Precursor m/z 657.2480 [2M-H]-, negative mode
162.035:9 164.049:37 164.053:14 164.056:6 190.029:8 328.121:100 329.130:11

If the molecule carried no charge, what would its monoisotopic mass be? 329.1288
Neutral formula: C16H16FN5O2
Formula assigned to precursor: C32H31F2N10O4-
Hydrogen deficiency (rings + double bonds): 11
Please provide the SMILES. O=C1CC(C(=O)NCCNc2cnccn2)c2ccc(F)cc2N1
Which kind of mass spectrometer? Bruker timsTOF Pro 2
Which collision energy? stepped 20/40/60 eV
Collision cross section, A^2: 240.9
